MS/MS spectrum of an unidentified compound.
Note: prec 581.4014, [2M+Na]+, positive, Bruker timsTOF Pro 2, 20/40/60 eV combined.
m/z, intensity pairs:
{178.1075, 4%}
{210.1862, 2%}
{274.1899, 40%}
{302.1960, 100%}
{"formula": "C14H25N5O", "smiles": "n1[nH]nnc1CCN(C(=O)C1C(C)(C)C1(C)C)C(C)C"}
